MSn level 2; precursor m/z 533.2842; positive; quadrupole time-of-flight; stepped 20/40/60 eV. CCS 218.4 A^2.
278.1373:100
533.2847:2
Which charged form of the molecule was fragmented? [2M+Na]+. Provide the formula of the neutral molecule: C13H21NO4.
